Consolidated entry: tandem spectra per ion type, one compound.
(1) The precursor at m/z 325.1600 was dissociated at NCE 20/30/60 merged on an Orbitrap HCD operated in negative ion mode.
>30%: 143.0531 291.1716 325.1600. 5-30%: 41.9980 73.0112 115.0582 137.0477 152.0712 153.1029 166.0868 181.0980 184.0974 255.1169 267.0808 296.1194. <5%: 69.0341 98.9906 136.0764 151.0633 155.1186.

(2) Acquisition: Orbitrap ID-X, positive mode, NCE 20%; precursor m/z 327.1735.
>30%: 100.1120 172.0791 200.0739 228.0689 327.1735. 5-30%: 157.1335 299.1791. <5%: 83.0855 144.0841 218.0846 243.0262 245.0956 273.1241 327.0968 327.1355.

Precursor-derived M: 326.1673 from 325.1600 as [M-H]-, 326.1662 from 327.1735 as [M+H]+.
Formula: C16H26N2O3S
Fragments: from the [M-H]- precursor, 291.1716 C16H23N2O3-, 267.0808 C12H15N2O3S-, 255.1169 C12H19N2O2S-, 181.0980 C9H13N2O2-, 143.0531 C7H11OS-
Smiles: CCC1SC(CC)C(=O)N(CC(=O)NC2CCCCC2)C1=O
Name: N-cyclohexyl-2-(2,6-diethyl-3,5-dioxothiomorpholin-4-yl)acetamide
